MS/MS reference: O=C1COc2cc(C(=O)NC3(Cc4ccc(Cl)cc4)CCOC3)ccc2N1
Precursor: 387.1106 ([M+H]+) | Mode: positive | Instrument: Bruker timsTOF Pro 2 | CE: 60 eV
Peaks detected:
strong (>30%): 176.0348 [C9H6NO3+] 148.0396 [C8H6NO2+] 125.0157 [C7H6Cl+]
medium (5-30%): 150.0553 [C8H8NO2+] 142.0786 [C11H10+] 122.0600 [C7H8NO+] 120.0447 [C7H6NO+] 106.0288 [C6H4NO+] 105.0334 [C7H5O+] 94.0656 [C6H8N+] 92.0498 [C6H6N+]
